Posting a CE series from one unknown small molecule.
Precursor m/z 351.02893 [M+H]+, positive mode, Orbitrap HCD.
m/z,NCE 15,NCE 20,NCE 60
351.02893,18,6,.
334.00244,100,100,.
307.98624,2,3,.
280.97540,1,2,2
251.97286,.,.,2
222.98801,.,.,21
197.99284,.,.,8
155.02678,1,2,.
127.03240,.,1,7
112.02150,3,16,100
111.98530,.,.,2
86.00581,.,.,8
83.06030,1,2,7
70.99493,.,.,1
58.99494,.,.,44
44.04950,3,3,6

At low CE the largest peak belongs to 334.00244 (C12H8ClF3N3OS+); by high CE, 112.02150 (C5H6NS+) is largest.
FORMULA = C12H10ClF3N4OS
SMILES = CC(N)c1ncc(C(=O)Nc2cc(C(F)(F)F)c(Cl)cn2)s1
